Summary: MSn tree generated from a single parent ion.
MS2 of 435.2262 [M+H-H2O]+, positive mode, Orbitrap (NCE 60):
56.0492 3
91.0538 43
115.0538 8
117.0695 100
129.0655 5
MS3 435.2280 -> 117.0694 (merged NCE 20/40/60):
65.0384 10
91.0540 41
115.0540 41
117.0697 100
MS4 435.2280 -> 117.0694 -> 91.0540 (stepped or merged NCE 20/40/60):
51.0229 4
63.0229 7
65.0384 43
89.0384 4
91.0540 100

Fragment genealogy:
C26H31N2O4+ -(C17H22N2O4)-> C9H9+ -(C2H2)-> C7H7+
- Neutral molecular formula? C26H32N2O5
- What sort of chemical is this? Organic acids and derivatives > Peptidomimetics > Peptoid-peptide hybrids
- Which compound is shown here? Delapril
- Molecular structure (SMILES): CCOC(=O)C(CCc1ccccc1)NC(C)C(=O)N(CC(=O)O)C1Cc2ccccc2C1
